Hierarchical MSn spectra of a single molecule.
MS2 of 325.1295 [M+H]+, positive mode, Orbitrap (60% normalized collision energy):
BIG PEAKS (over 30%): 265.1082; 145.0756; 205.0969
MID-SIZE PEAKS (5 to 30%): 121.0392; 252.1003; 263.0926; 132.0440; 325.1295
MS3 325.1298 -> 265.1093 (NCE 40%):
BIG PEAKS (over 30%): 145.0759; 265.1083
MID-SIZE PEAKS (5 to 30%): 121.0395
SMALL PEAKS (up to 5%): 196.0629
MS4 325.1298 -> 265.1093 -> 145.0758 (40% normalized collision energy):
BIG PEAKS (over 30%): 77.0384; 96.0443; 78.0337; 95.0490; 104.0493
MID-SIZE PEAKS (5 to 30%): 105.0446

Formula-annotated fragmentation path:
C17H17N4O3+ -(C2H4O2)-> C15H13N4O+
Which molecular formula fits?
C17H16N4O3
Report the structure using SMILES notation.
COCC(=O)Nc1ccc(-n2c(C)nc3ncccc3c2=O)cc1
